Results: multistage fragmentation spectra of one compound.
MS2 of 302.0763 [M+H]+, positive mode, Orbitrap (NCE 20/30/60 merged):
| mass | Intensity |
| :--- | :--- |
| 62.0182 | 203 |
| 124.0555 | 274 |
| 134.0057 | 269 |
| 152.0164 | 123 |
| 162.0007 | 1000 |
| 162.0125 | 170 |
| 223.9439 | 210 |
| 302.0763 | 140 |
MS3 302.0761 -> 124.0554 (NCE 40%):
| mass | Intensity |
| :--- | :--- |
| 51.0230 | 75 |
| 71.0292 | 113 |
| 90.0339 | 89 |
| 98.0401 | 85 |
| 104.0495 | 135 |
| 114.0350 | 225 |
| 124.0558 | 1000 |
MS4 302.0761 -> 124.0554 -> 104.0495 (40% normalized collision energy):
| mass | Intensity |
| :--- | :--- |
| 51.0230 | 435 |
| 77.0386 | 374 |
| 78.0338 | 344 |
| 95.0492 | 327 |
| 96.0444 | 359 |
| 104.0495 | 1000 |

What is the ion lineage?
C15H13FN3OS+ -(C8H6N2OS)-> C7H7FN+ -(FH)-> C7H6N+
FORMULA: C15H12FN3OS
SMILES: CC(NC(=O)c1ccc2ncsc2c1)c1ncccc1F
